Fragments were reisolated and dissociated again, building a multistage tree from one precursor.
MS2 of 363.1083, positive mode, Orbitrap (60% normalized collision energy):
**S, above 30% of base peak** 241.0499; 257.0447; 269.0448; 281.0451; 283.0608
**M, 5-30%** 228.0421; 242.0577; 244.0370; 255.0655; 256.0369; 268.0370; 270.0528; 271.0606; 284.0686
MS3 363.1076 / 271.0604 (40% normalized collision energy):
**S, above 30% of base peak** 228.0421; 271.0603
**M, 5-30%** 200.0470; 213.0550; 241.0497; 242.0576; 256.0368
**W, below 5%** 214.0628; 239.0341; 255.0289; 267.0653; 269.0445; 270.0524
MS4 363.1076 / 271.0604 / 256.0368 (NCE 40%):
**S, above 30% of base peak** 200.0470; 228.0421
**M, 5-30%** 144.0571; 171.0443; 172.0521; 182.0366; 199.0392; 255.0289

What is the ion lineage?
C18H19O8+, minus C3H8O3 gives C15H11O5+, minus CH3 gives C14H8O5+
- Which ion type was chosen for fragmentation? [M+H]+
- What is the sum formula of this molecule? C18H18O8
- NPClassifier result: Polyketides / Xanthones
- Structure, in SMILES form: COc1cc(O)c(C(CO)C(O)CO)c2oc3cccc(O)c3c(=O)c12
- Identified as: Secosterigmatocystin
- Literature-reported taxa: Bipolaris sorokiniana, Aspergillus nidulans
